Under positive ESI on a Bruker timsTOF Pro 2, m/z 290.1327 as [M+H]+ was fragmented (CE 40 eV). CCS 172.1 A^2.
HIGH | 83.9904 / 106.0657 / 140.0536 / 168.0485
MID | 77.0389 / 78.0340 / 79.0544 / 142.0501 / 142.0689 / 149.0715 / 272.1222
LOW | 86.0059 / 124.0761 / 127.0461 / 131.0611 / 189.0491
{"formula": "C15H19N3OS", "name": "2-tert-butyl-N-(3-ethylpyridin-2-yl)-1,3-thiazole-5-carboxamide", "smiles": "CCc1cccnc1NC(=O)c1cnc(C(C)(C)C)s1"}
